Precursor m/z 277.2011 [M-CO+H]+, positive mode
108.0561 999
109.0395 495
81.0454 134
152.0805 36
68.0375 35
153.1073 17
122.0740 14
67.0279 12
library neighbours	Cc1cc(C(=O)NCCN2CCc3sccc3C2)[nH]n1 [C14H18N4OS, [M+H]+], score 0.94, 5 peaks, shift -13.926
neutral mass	304.1899
candidate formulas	C11H24F4N4O (+0.4 ppm), C16H24N4O2 (-3.9 ppm), C19H28OS (+8.7 ppm), C14H29N2O3P (-9.3 ppm); 15 CHNOPSFCl formulas within 10 ppm
formula	C16H24N4O2
fragments	152.0805 C7H10N3O+; 109.0395 C5H5N2O+; 108.0561 C5H6N3+; 81.0454 C4H5N2+; 68.0375 C3H4N2+
smiles	Cc1nc(C(=O)N2CCNC(=O)C2CC2CCCCC2)c[nH]1
instrument	Bruker timsTOF Pro 2
collision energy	60 eV
ccs	174.2
